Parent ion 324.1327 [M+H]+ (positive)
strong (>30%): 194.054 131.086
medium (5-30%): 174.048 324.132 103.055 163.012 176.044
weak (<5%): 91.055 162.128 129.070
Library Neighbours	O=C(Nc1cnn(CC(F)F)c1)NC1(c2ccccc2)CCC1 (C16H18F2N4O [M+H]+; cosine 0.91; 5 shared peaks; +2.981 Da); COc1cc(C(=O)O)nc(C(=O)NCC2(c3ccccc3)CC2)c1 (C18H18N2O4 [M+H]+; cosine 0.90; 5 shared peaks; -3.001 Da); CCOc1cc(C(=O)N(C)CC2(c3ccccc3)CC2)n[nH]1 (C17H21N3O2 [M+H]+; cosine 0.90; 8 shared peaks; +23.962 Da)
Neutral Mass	323.1245
Formula	C16H16F3N3O
Fragments	194.054 C6H7F3N3O+; 176.044 C6H5F3N3+; 174.048 C6H6F2N3O+; 163.012 C5H2F3N2O+; 131.086 C10H11+; 103.055 C8H7+; 91.055 C7H7+
Smiles	CN(CC1(c2ccccc2)CC1)C(=O)c1nc[nH]c1C(F)(F)F
Instrument	Bruker timsTOF Pro 2
Collision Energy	20 eV
